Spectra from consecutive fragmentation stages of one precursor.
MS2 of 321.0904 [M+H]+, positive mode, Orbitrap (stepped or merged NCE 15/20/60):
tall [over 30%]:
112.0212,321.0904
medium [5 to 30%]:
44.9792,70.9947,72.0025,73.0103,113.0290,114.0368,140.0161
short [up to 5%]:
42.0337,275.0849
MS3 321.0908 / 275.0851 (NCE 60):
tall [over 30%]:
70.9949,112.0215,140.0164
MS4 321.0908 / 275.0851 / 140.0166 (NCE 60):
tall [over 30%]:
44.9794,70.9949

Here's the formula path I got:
C15H17N2O4S+, minus CH2O2 gives C14H15N2O2S+, minus C8H9NO gives C6H6NOS+
MolecularFormula: C15H16N2O4S. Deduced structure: Cc1nc(C)c(C(=O)Nc2ccc(OCC(=O)O)cc2C)s1.
